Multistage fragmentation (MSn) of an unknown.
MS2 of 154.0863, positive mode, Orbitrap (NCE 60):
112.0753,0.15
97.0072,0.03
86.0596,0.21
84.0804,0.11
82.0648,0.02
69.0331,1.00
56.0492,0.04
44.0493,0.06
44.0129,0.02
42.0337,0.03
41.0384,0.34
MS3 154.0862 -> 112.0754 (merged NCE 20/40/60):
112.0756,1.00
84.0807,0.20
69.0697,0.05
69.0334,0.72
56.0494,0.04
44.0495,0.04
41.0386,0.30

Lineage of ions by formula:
C8H12NO2+ -(C2H2O)-> C6H10NO+
Question: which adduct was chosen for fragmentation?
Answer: [M+H-H2O]+
Question: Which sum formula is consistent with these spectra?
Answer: C8H13NO3
Question: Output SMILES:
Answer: CC(CC(=O)O)N1CCCC1=O
Question: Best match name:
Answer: 3-(2-oxopyrrolidin-1-yl)butanoic acid
